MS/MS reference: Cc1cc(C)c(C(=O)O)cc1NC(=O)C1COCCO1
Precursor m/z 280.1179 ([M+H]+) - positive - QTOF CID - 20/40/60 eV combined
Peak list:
87.0446	32
91.0544	5
107.0731	7
120.0815	11
122.0966	13
166.0865	24
262.1081	100
280.1196	5
